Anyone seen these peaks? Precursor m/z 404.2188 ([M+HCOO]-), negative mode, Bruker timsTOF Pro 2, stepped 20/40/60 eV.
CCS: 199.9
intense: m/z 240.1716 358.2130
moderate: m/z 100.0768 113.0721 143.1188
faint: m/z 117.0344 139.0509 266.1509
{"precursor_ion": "C21H30N3O5-", "fragments": "358.2130 C20H28N3O3-; 240.1716 C12H22N3O2-; 143.1188 C7H15N2O-; 113.0721 C5H9N2O-; 100.0768 C5H10NO-", "neutral_losses": "CH2O2 (formic acid from the adduct) to 358.2130", "formula": "C20H29N3O3", "rdbe": "8", "smiles": "c1ccccc1CC(=O)N1CCCC1C(=O)NCCNC(=O)C(C)(C)C"}
